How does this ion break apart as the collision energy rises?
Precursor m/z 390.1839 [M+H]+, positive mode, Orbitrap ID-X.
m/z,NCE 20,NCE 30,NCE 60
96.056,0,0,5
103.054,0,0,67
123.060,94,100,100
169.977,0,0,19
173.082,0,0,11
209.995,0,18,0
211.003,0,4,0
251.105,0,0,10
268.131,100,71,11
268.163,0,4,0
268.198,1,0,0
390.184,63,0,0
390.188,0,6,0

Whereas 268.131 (C13H14N7+) is the most intense fragment under gentle conditions, 123.060 (C8H8F+) prevails under harsh ones.
Fragments: 268.131 C13H14N7+, 173.082 C9H9N4+, 123.060 C8H8F+, 103.054 C8H7+
Formula: C21H20FN7
Smiles: CC(Nc1cc(-c2cnn(C)c2)cc(Nc2cnccn2)n1)c1ccc(F)cc1
Name: ilginatinib
